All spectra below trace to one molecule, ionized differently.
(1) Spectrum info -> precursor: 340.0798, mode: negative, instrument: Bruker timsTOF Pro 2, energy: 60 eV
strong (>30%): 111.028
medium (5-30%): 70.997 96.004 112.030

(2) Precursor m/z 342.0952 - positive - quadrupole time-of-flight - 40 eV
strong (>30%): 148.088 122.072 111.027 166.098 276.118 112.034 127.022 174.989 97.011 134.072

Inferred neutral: 341.0871 from 340.0798 as [M-H]-, 341.0879 from 342.0952 as [M+H]+
Elemental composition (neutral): C14H19N3O3S2
Which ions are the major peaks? from the [M+H]+ precursor, 166.098 C8H12N3O+; 148.088 C8H10N3+; 122.072 C6H8N3+; 112.034 C6H8S+; 111.027 C6H7S+
Propose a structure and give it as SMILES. Cc1cc(S(=O)(=O)Nc2cc(C3CCOCC3)[nH]n2)sc1C
